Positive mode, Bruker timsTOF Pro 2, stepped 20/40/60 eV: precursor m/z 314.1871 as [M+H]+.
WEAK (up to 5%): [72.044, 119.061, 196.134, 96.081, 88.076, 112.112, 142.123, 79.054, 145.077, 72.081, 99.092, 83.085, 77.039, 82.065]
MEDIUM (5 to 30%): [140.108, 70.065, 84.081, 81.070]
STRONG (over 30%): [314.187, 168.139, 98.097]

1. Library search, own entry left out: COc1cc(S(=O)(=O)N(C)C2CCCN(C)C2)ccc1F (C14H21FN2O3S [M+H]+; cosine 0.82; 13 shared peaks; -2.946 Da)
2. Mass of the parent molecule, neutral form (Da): 313.1790
3. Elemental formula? C18H23N3O2
4. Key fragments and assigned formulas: 168.139 C10H18NO+; 140.108 C8H14NO+; 119.061 C7H7N2+; 98.097 C6H12N+; 84.081 C5H10N+; 81.070 C6H9+; 72.044 C3H6NO+; 70.065 C4H8N+
5. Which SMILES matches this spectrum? CC(C(=O)N1CCOC2CCCCC21)n1cnc2ccccc21
